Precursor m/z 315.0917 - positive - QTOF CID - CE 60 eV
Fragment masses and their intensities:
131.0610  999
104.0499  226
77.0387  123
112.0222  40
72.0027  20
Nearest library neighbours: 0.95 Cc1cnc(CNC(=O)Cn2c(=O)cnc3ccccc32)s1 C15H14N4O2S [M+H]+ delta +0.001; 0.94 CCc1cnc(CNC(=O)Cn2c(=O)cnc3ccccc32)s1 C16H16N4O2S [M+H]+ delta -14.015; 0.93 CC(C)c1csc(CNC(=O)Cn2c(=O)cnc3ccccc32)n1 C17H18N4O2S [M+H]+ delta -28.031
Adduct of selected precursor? [M+H]+
Give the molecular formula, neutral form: C15H14N4O2S
Give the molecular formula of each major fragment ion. 131.0610 C8H7N2+; 112.0222 C5H6NS+; 77.0387 C6H5+
Which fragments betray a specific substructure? 77.0387 = phenyl
Translate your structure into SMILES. O=c1cnc2ccccc2n1CC(=O)NCc1nc(C)cs1
